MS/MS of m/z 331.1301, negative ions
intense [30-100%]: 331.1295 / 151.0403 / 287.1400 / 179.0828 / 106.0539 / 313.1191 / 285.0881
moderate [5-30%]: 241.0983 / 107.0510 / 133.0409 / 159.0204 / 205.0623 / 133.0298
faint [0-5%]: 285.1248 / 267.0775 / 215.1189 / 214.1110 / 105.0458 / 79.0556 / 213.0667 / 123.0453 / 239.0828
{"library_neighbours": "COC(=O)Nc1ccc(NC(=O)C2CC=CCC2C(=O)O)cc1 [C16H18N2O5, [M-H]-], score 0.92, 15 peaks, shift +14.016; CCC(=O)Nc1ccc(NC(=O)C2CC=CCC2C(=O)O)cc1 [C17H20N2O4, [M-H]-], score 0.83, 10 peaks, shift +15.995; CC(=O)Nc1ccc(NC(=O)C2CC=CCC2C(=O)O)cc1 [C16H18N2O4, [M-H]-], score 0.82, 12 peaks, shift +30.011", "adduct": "[M-H]-", "formula": "C17H20N2O5", "precursor_ion": "C17H19N2O5-", "smiles": "CCOC(=O)Nc1ccc(NC(=O)C2CC=CCC2C(=O)O)cc1", "instrument": "Bruker timsTOF Pro 2", "collision_energy": "stepped 20/40/60 eV", "ccs": "188.2"}
